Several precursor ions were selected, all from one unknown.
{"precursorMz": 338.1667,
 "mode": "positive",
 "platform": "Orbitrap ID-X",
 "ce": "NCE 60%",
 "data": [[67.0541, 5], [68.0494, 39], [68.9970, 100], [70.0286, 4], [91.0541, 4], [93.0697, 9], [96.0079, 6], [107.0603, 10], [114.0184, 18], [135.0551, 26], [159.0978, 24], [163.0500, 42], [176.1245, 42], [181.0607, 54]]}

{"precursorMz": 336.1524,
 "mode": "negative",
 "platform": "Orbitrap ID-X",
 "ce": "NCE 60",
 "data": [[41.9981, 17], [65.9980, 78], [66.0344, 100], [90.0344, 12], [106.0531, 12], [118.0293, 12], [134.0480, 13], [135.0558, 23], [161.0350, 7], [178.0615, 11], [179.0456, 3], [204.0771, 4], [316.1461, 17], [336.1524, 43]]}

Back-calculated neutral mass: 337.1594 from 338.1667 as [M+H]+, 337.1597 from 336.1524 as [M-H]-.
1. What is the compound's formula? C17H21F2N3O2
2. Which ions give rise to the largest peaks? from the [M+H]+ precursor, 176.1245 C9H16F2N+; 163.0500 C8H7N2O2+; 159.0978 C9H13F2+; 135.0551 C7H7N2O+; 68.0494 C4H6N+
3. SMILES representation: C1C(CC(F)F)CC2CCC1N2C(=O)c1cnc(C2CC2)[nH]c1=O
